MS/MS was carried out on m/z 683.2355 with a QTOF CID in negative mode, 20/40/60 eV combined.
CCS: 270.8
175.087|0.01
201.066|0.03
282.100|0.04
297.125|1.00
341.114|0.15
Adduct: [2M-H]-
Formula: C18H18N2O5
Groups: carboxylic acid, amide, benzene ring, furan
Smiles: C(=O)(Nc1cccc(NC(=O)c2c(C)coc2CC(=O)O)c1)C1CC1
